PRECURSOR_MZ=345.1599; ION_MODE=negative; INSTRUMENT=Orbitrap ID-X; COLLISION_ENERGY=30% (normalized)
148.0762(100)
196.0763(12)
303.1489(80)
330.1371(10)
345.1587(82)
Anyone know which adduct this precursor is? [M-H]-. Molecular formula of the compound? C22H22N2O2. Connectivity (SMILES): CC(=O)Nc1ccc(C)c(C(=O)NC(C)c2cccc3ccccc23)c1. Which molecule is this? PLpro inhibitor.
